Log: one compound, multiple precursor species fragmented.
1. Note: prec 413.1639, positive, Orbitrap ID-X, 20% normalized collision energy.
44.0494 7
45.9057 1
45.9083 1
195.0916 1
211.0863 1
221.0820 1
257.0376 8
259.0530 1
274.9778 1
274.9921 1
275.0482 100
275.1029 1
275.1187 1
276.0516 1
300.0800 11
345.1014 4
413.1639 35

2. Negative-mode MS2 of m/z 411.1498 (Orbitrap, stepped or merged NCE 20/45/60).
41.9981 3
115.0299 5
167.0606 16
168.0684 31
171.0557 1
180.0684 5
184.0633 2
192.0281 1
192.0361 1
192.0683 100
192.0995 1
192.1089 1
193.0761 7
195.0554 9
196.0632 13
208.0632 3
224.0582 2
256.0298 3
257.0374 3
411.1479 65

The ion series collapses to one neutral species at 412.1566 from 413.1639 as [M+H]+, 412.1571 from 411.1498 as [M-H]-.
- What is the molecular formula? C21H24N4O3S
- What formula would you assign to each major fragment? from the [M-H]- precursor, 115.0299 C7H3N2-
- Can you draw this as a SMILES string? CN(CC(=O)NC1CCCC1)S(=O)(=O)c1ccc2nc(-c3ccccc3)[nH]c2c1
- Any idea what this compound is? N-CYCLOPENTYL-2-(N-METHYL2-PHENYL-1H-1,3-BENZODIAZOLE-5-SULFONAMIDO)ACETAMIDE
